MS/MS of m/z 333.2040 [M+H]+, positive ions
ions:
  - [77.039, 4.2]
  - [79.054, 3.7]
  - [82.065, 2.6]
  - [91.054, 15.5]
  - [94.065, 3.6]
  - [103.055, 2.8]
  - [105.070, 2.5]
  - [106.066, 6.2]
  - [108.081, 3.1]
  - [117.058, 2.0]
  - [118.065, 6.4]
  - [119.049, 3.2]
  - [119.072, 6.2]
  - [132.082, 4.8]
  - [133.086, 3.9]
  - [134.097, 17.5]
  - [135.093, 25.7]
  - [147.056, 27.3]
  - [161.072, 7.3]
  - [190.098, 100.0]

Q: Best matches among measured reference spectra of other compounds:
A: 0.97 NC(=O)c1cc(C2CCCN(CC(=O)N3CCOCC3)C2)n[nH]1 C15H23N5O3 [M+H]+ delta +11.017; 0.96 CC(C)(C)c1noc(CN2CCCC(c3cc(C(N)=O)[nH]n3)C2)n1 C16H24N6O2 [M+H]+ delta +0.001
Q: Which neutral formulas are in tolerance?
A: C16H24N6O2 (+2.0 ppm), C13H28N6O2S (-8.2 ppm), C16H26F6 (+8.6 ppm); 27 CHNOPSFCl formulas within 10 ppm
Q: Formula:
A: C16H24N6O2
Q: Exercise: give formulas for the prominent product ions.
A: 190.098 C10H12N3O+, 161.072 C9H9N2O+, 147.056 C8H7N2O+, 135.093 C8H11N2+, 119.072 C8H9N+, 118.065 C8H8N+, 106.066 C7H8N+, 77.039 C6H5+
Q: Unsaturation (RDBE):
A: 8
Q: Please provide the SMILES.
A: CC(C)(C)c1nnc(CN2CCCC(c3cc(C(N)=O)[nH]n3)C2)o1
Q: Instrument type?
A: Bruker timsTOF Pro 2
Q: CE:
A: 60 eV
Q: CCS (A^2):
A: 188.8
